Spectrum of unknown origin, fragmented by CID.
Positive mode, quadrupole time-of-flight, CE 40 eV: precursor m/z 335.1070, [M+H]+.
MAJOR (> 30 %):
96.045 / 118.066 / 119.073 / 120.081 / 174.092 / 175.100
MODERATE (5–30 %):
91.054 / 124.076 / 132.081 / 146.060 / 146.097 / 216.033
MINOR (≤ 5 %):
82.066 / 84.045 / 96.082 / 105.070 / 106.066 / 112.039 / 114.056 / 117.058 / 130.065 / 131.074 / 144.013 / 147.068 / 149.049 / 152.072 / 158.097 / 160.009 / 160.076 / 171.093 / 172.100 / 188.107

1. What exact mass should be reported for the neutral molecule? 334.0987
2. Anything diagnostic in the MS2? 91.054 = benzyl/tropylium
3. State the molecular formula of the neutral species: C16H18N2O4S
4. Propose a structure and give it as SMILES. Cc1cc(CS(=O)(=O)C(C)C(=O)N2CCc3ccccc32)no1
5. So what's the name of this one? 1-(2,3-dihydro-1H-indol-1-yl)-2-[(5-methyl-1,2-oxazol-3-yl)methanesulfonyl]propan-1-one
